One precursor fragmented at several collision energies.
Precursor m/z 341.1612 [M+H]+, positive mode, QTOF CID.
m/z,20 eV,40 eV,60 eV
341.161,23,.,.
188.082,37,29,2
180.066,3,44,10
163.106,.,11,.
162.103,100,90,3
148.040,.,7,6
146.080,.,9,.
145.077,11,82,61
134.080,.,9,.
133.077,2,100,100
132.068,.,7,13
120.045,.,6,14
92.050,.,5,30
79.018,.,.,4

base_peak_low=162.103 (C9H12N3+); base_peak_high=133.077 (C8H9N2+)
Fragments	188.082 C10H10N3O+; 180.066 C9H10NO3+; 162.103 C9H12N3+; 145.077 C9H9N2+; 133.077 C8H9N2+; 132.068 C8H8N2+; 120.045 C7H6NO+; 92.050 C6H6N+
Formula	C18H20N4O3
Smiles	COC(=O)c1c(C)[nH]c(C(=O)NCCc2nc3ccccc3[nH]2)c1C
Name	methyl 5-{[2-(1H-1,3-benzodiazol-2-yl)ethyl]carbamoyl}-2,4-dimethyl-1H-pyrrole-3-carboxylate
